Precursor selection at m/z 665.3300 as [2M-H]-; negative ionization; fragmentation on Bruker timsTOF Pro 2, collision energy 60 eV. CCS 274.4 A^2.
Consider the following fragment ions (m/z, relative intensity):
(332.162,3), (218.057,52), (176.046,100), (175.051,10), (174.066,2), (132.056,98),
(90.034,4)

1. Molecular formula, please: C17H23N3O4
2. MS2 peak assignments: 332.162 C17H22N3O4-, 218.057 C10H8N3O3-, 176.046 C8H6N3O2-, 132.056 C7H6N3-, 90.034 C6H4N-
3. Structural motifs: amide; alcohol; benzene ring
4. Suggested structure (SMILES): CCCC(O)(CCC)CC(=O)Nc1cccc(-c2noc(=O)[nH]2)c1
